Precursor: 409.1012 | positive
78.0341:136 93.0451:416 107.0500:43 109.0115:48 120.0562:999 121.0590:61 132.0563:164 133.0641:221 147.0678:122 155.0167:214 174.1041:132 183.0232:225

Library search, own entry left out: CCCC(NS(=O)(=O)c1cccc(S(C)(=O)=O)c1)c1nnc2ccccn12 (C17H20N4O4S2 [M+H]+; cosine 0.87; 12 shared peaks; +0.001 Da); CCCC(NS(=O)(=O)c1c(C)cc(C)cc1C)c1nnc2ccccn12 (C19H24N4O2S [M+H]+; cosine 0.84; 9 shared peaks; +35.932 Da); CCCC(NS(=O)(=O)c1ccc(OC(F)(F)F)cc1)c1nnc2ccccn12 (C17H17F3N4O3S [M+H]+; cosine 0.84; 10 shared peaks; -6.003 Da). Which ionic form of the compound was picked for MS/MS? [M+H]+. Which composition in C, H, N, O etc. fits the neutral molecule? C17H20N4O4S2. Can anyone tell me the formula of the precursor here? C17H21N4O4S2+. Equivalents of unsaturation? 10. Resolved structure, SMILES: c1(S(C)(=O)=O)ccc(S(=O)(=O)NC(CCC)c2nnc3ccccn23)cc1. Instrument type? Bruker timsTOF Pro 2. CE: 60 eV. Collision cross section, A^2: 182.9.
